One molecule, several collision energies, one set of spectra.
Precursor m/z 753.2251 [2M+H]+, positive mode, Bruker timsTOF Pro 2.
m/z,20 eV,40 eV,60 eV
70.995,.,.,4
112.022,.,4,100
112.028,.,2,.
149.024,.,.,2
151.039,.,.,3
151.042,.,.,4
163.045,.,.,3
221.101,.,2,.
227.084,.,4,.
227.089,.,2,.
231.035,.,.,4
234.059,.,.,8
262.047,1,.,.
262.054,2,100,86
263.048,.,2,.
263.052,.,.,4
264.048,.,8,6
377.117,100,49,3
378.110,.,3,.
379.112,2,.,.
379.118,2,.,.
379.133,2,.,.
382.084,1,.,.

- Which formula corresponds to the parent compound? C18H20N2O5S
- SMILES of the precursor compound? COc1cc(C(=O)N2CCCC2C(=O)O)ccc1OCc1csc(C)n1
